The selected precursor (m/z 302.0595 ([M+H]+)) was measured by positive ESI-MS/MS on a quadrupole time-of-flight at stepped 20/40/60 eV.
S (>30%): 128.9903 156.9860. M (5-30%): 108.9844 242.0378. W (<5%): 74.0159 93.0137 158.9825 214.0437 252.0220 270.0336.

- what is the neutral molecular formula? C13H13ClFNO4
- Structure, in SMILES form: COC(=O)C1(NC(=O)c2cccc(Cl)c2F)CC(O)C1
